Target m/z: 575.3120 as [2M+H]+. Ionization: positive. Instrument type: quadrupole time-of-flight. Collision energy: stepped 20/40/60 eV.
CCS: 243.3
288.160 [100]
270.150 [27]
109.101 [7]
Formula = C17H21NO3
Groups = carboxylic acid, amide, benzene ring
Smiles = O=C(Cc1cccc(C(=O)O)c1)NCC12CCC(CC1)C2
